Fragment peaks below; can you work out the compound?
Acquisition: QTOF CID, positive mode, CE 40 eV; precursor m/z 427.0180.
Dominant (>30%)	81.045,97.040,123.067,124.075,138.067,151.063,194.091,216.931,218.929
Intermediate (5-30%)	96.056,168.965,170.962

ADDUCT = [M+H]+
FORMULA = C14H15BrN6O3S
GROUPS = sulfonamide; benzene ring; aryl bromide
SMILES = Cc1nc(Cn2nnc(NS(=O)(=O)c3ccc(Br)c(C)c3)c2C)no1
